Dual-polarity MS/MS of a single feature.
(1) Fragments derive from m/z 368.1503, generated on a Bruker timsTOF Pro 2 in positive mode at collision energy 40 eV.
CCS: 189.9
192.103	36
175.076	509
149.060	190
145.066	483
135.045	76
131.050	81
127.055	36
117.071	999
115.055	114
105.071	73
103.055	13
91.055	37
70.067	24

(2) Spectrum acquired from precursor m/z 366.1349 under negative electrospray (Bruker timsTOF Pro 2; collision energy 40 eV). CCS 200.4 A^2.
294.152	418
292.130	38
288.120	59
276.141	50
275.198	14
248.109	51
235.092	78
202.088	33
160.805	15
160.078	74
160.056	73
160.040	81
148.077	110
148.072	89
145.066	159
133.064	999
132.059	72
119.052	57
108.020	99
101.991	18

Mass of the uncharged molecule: 367.1430 from 368.1503 as [M+H]+; 367.1422 from 366.1349 as [M-H]-.
1. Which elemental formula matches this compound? C21H21NO5
2. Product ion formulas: from the [M+H]+ precursor, 175.076 C11H11O2+; 149.060 C9H9O2+; 145.066 C10H9O+; 117.071 C9H9+; 115.055 C9H7+
3. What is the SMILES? O=C(O)c1ccc(CCC(=O)N2CCCC2c2ccc3c(c2)OCO3)cc1
4. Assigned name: 4-{3-[2-(1,3-dioxaindan-5-yl)pyrrolidin-1-yl]-3-oxopropyl}benzoic acid
